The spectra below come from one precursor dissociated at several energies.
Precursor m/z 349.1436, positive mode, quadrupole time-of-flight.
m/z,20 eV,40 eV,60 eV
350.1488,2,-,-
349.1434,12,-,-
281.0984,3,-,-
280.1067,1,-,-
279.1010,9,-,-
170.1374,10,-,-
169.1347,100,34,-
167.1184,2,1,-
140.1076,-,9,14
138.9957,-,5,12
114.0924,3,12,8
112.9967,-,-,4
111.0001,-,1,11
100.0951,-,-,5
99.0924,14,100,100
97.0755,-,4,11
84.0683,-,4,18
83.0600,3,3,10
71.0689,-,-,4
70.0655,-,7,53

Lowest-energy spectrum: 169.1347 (C9H17N2O+) on top. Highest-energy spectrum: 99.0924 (C5H11N2+) on top.
Adduct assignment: [M+H]+. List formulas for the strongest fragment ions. 169.1347 C9H17N2O+; 140.1076 C8H14NO+; 114.0924 C6H12NO+; 111.0001 C6H4Cl+; 99.0924 C5H11N2+; 97.0755 C5H9N2+; 84.0683 C4H8N2+; 83.0600 C4H7N2+. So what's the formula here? C17H21ClN4O2. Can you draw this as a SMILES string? CC(C)C(=O)N1CCN(Cc2noc(-c3ccc(Cl)cc3)n2)CC1.
